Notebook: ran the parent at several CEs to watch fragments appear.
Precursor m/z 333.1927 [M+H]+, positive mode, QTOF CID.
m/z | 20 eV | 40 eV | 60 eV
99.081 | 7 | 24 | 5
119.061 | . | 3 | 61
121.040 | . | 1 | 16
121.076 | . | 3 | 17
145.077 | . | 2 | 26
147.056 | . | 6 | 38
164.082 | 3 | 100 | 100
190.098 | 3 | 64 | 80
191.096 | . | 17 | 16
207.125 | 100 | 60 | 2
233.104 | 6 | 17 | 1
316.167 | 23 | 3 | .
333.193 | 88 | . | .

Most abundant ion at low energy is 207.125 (C10H15N4O+); at high energy it is 164.082 (C8H10N3O+).
FRAGMENTS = 316.167 C17H22N3O3+; 233.104 C11H13N4O2+; 207.125 C10H15N4O+; 190.098 C10H12N3O+; 164.082 C8H10N3O+; 147.056 C8H7N2O+; 145.077 C9H9N2+; 121.076 C7H9N2+
FORMULA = C17H24N4O3
SMILES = CC1OCCCC1C(=O)N1CCN(c2ccc(C(N)=O)cn2)CC1
NAME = 6-[4-(2-methyloxane-3-carbonyl)piperazin-1-yl]pyridine-3-carboxamide
